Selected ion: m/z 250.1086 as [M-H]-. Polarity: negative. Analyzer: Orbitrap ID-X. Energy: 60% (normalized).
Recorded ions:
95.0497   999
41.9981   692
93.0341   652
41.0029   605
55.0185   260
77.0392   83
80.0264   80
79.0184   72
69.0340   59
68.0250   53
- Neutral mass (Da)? 251.1158
- PRECURSOR_FORMULA: C13H16NO4-
- Note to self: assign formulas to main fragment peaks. 95.0497 C6H7O-, 93.0341 C6H5O-, 41.9981 CNO-
- Deduce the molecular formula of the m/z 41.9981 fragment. CNO-
- Product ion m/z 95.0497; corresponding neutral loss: C7H9NO3
- What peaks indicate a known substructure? 41.9981 = cyanate
- Candidate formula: C13H17NO4
- How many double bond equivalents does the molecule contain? 6
- Functional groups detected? carboxylic acid; amide; pyrrolidine; furan
- Structure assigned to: 1-(3,5-dimethylfuran-2-carbonyl)-3-methylpyrrolidine-3-carboxylic acid
- Structure, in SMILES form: Cc1cc(C)c(C(=O)N2CCC(C)(C(=O)O)C2)o1
